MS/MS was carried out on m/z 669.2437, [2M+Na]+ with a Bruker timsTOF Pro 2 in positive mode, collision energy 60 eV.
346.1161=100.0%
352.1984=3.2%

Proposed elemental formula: C18H17N3O3. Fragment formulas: 346.1161 C18H17N3NaO3+. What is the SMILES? CN(C)c1cccc(C(=O)OCc2nnc(-c3ccccc3)o2)c1.
